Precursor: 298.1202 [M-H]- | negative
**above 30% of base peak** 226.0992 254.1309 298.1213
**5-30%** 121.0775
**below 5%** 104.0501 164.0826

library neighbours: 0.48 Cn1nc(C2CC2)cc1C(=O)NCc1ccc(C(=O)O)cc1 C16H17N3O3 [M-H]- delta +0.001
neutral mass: 299.1270
formula: C16H17N3O3
neutral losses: CO2 (carbon dioxide) to 254.1309
rdbe: 10
smiles: O=C(O)c1cccc(CNC(=O)c2cnc3n2CCCC3)c1
instrument: Bruker timsTOF Pro 2
collision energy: 20 eV
ccs: 173.8
